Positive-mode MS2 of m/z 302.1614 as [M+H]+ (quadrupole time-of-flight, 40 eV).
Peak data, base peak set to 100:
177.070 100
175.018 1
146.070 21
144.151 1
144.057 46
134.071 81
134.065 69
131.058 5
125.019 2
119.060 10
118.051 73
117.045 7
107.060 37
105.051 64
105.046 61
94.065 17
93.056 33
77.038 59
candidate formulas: C15H19N5O2 (+0.8 ppm), C10H22F3N5S (-2.3 ppm), C10H20ClN9 (+3.7 ppm), C10H19F4N5O (+5.1 ppm), C14H23NO6 (+5.3 ppm); 23 CHNOPSFCl formulas within 10 ppm
formula: C15H19N5O2
fragments: 94.065 C6H8N+, 93.056 C6H7N+, 77.038 C6H5+
smiles: N(C(=O)COC1CCCCC1)c1cccc(-c2nnn[nH]2)c1
